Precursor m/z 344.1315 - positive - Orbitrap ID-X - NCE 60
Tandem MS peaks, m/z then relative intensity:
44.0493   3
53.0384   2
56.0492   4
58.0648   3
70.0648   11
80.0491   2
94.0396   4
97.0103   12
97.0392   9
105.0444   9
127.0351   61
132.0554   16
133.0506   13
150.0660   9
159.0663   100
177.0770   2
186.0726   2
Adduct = [M+H]+
Formula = C17H15F2N5O
Groups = amide; aniline nitrogen; nitrile; benzene ring; aryl fluoride
Smiles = CN(C(=O)Cc1ccc(F)cc1F)C1CN(c2nccnc2C#N)C1
